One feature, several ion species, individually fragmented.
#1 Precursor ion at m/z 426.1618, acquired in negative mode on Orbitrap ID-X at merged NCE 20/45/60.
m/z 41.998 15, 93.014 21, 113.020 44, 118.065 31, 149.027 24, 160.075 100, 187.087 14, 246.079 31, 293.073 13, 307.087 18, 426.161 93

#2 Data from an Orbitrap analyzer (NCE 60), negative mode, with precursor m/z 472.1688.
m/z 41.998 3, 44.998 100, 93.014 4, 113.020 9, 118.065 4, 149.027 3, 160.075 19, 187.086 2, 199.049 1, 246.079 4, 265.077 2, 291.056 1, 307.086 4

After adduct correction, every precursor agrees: 427.1691 from 426.1618 as [M-H]-; 427.1706 from 472.1688 as [M+HCOO]-.
- State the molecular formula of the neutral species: C23H23F2N3O3
- Peak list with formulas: from the [M-H]- precursor, 160.075 C10H10NO-; 118.065 C8H8N-; 113.020 C6H3F2-; 93.014 C6H2F-; 41.998 CNO-
- Name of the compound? N-[2-(2,6-DIFLUOROBENZOYL)-3-(PYRROLIDINE-1-CARBONYL)-1,2,3,4-TETRAHYDROISOQUINOLIN-7-YL]ACETAMIDE
- Predicted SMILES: CC(=O)Nc1ccc2c(c1)CN(C(=O)c1c(F)cccc1F)C(C(=O)N1CCCC1)C2
